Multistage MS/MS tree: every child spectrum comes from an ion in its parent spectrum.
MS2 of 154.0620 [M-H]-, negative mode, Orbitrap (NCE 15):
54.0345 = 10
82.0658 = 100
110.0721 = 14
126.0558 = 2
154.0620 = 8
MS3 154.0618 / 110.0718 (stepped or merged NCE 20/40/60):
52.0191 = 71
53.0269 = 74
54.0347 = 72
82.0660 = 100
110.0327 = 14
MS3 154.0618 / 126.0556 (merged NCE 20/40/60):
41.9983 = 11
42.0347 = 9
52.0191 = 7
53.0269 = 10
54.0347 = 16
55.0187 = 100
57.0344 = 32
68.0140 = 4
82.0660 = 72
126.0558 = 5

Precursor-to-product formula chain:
C6H8N3O2-, minus CO2 gives C5H8N3-
C6H8N3O2-, minus N2 gives C6H8NO2-
{"formula": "C6H9N3O2", "smiles": "O=C(O)c1c(C)nnn1CC"}
